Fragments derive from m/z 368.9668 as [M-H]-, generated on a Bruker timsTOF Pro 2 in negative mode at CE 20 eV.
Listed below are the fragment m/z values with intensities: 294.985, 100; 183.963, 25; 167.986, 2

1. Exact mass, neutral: 369.9746
2. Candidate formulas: C11H7ClF4N4S2 (+1.1 ppm), C15H9Cl2FN2O2S (-1.4 ppm), C12H3FN2O11 (+5.4 ppm), C9H8Cl2N4O8 (+5.8 ppm); 157 CHNOPSFCl formulas within 10 ppm
3. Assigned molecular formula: C15H9Cl2FN2O2S
4. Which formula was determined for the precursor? C15H8Cl2FN2O2S-
5. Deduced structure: c1(F)ccc(NC(=O)CSc2nc3cc(Cl)ccc3o2)c(Cl)c1
